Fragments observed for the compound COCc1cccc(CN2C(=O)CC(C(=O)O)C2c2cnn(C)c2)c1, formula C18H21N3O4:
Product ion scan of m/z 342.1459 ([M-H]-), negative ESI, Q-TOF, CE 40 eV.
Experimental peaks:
[
    94.0665(1.00)
    232.0985(0.23)
    106.0537(0.17)
    121.0771(0.16)
    204.1023(0.14)
    342.1476(0.09)
    147.0565(0.03)
    204.0667(0.03)
]
